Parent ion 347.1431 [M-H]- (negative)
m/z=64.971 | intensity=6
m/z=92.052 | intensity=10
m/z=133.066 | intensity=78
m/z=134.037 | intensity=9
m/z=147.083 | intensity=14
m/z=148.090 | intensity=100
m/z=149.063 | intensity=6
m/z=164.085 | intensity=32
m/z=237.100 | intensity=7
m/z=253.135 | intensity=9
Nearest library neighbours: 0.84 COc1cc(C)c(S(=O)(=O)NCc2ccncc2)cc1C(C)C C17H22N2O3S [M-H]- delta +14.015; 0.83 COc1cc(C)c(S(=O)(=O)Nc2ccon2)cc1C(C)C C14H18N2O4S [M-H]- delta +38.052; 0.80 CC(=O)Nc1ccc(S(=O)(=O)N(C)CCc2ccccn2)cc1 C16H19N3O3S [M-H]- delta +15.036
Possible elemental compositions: C18H24N2O3S (-1.1 ppm), C16H29O4PS (-5.9 ppm), C17H29ClO3S (-6.4 ppm), C16H21FN6S (-8.2 ppm); 66 CHNOPSFCl formulas within 10 ppm
Give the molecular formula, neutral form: C18H24N2O3S
Which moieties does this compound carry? sulfonamide; benzene ring; pyridine
Top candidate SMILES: CCOc1cc(C)c(C(C)C)cc1S(=O)(=O)NCc1ccncc1
Record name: 2-ethoxy-4-methyl-5-(propan-2-yl)-N-[(pyridin-4-yl)methyl]benzene-1-sulfonamide
MS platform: Bruker timsTOF Pro 2
Energy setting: 60 eV
CCS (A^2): 190.1
